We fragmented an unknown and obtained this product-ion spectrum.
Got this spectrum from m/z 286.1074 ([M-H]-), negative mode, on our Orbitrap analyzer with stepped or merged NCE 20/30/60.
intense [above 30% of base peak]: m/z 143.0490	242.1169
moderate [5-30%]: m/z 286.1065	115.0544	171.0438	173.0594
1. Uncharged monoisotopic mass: 287.1158
2. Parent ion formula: C16H16NO4-
3. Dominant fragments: 242.1169 C15H16NO2-, 173.0594 C11H9O2-, 171.0438 C11H7O2-, 143.0490 C10H7O-, 115.0544 C9H7-
4. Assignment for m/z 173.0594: C11H9O2-
5. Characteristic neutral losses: CO2 (carbon dioxide) to 242.1169
6. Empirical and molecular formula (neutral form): C16H17NO4
7. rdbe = 9
8. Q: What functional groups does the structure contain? carboxylic acid, amide, phenol, benzene ring
9. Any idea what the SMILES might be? CC(C)C(NC(=O)c1cc2ccccc2cc1O)C(=O)O
